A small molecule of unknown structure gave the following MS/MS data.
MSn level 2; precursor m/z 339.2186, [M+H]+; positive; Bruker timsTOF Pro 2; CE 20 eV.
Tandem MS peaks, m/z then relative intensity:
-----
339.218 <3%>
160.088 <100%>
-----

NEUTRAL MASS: 338.2107
FRAGMENTS: 160.088 C9H10N3+
FORMULA: C20H26N4O
SMILES: Cc1nn(C)c2ncc(CN(Cc3ccccc3)CC(C)(C)O)cc12
